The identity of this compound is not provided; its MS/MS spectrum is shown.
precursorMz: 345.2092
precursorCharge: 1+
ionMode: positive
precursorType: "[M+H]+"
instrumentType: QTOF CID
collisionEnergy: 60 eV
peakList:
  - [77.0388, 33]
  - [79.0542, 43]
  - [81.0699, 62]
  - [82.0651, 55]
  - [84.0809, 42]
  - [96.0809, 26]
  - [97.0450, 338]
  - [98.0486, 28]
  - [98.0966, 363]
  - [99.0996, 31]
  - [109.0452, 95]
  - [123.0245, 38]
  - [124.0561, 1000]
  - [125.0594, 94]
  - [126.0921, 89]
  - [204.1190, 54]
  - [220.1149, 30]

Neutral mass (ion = [M+H]+): 345.2092 - 1.0073 = 344.2019 Da.
Formula: C19H25FN4O, +2.0 ppm, RDBE 9 (one of 33 candidates at 10 ppm).
Product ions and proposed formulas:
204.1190 C13H15FN+, loss of C6H11N3O
126.0921 C7H12NO+, loss of C12H14FN3
124.0561 C7H7FN+, loss of C12H19N3O
109.0452 C7H6F+, loss of C12H20N4O; fluorobenzyl
98.0966 C6H12N+, loss of C13H14FN3O
97.0450 C6H6F+, loss of C13H20N4O
82.0651 C5H8N+, loss of C14H18FN3O
81.0699 C6H9+, loss of C13H17FN4O
79.0542 C6H7+, loss of C13H19FN4O
Putative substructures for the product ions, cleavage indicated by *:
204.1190 *CC1CCCCN1C(*)c1ccc(F)cc1
109.0452 *C(*)c1ccc(F)cc1
98.0966 *CC1CCCCN1*
97.0450 *c1ccc(F)cc1
Spectrum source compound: Cc1cc(C)n(CC2CCCCN2C(C(N)=O)c2ccc(F)cc2)n1, C19H25FN4O.
